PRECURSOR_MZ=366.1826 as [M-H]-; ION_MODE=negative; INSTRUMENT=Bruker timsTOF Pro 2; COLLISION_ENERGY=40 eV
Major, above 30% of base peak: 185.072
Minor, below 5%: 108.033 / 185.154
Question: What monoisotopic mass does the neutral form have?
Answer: 367.1896
Question: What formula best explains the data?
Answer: C21H25N3O3
Question: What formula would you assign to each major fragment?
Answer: 185.072 C11H9N2O-
Question: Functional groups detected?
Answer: amide, benzene ring, pyridine, piperidine
Question: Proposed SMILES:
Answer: CC(=O)N1CCC(CCC(=O)Nc2cnccc2Oc2ccccc2)CC1
Question: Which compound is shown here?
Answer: 3-(1-acetylpiperidin-4-yl)-N-(4-phenoxypyridin-3-yl)propanamide
